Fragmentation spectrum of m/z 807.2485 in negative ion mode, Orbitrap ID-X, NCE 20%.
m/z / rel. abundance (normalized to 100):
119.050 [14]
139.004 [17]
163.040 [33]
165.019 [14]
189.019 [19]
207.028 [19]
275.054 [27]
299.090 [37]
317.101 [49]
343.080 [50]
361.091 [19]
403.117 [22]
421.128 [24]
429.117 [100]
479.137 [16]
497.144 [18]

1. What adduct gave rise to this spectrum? [M-H]-
2. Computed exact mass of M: 808.2578
3. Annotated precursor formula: C41H43O17-
4. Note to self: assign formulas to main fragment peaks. 429.117 C22H21O9-, 343.080 C18H15O7-, 317.101 C17H17O6-
5. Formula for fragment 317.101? C17H17O6-
6. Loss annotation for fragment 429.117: C19H22O8
7. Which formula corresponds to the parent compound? C41H44O17
8. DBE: 20
9. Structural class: Prenol lipids / Terpene glycosides
10. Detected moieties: ester; phenol; alcohol; glycoside; benzene ring
11. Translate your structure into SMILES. O=C(C=Cc1ccccc1)OCC=C1C(OC2OC(CO)C(O)C(O)C2O)OC=C(C(=O)OCCc2ccc(O)c(O)c2)C1CC(=O)OCCc1ccc(O)c(O)c1
